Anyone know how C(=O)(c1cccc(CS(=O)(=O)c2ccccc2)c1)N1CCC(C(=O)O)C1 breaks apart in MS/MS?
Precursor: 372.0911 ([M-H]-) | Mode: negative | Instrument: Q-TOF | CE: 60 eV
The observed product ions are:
above 30% of base peak:
141.002 [C6H5O2S-]
5-30%:
105.035 [C7H5O-]; 165.069; 187.101 [C12H13NO-]; 208.076; 220.076
below 5%:
146.061 [C9H8NO-]; 197.015 [C8H7NO3S-]
